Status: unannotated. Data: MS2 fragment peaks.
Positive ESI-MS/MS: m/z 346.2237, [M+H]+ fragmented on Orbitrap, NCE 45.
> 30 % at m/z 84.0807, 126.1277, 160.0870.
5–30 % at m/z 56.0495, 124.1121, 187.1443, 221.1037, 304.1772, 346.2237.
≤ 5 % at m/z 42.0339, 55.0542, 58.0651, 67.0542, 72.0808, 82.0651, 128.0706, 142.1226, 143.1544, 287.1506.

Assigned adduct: [M+H]+. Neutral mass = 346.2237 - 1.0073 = 345.2164 Da.
Tolerance 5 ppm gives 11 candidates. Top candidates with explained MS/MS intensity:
C18H27N5O2 -0.1 ppm, 100%
C9H29FN9O2P -0.5 ppm, 80%
C18H35NOS2 +1.2 ppm, 76%
C15H28FN5O3 -3.5 ppm, 76%
Since C18H27N5O2 explains more fragment intensity than any rival, it was chosen (-0.1 ppm, RDBE 8).
Interpreting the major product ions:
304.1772 C15H22N5O2+, loss of propene (C3H6)
221.1037 C10H13N4O2+, loss of C8H15N
187.1443 C9H19N2O2+, loss of C9H9N3
160.0870 C9H10N3+, loss of C9H18N2O2
126.1277 C8H16N+, loss of C10H12N4O2
124.1121 C8H14N+, loss of C10H14N4O2
84.0807 C5H10N+, loss of C13H18N4O2; tetrahydropyridinium (piperidine type)
72.0808 C4H10N+, loss of C14H18N4O2
56.0495 C3H6N+, loss of C15H22N4O2
Portions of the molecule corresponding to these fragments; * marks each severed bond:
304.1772 *N1CCC(N2C(=O)OC3CN(c4cc(C)ncn4)CC32)CC1
221.1037 *N1C(=O)OC2CN(c3cc(C)ncn3)CC21
187.1443 *OC(=O)N(*)C1CCN(C(C)C)CC1
160.0870 *C1CN(c2cc(C)ncn2)CC1*
Structure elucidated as Cc1cc(N2CC3OC(=O)N(C4CCN(C(C)C)CC4)C3C2)ncn1; its formula is C18H27N5O2.
